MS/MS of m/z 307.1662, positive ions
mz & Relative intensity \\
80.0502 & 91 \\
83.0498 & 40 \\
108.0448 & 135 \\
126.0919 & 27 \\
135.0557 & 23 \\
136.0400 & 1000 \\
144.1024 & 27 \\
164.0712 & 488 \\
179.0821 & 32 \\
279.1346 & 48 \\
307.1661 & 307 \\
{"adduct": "[M+H]+", "neutral_mass": "306.1580", "formula": "C16H22N2O4", "smiles": "CCOc1nc(C)ccc1C(=O)N1CCOCC12CCOC2", "instrument": "Bruker timsTOF Pro 2", "collision_energy": "stepped 20/40/60 eV", "ccs": "170.0"}
